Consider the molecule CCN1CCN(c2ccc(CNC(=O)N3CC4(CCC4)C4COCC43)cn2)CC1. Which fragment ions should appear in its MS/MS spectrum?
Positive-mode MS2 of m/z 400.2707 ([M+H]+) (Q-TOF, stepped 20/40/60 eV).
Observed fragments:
121.077/3%
133.077/6%
134.084/6%
176.083/100%
192.150/10%
202.098/9%
204.114/3%
204.150/28%
247.156/6%
329.198/16%
400.272/69%
